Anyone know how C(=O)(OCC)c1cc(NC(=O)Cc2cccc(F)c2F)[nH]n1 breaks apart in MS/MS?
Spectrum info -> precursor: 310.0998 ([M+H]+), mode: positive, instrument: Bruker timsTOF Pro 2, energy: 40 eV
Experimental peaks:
strong (>30%): 127.0361 [C7H5F2+] 246.0480 [C12H6F2N3O+]
medium (5-30%): 110.0355 264.0585 [C12H8F2N3O2+]
weak (<5%): 82.0406 190.0467
Ion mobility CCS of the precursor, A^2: 171.0
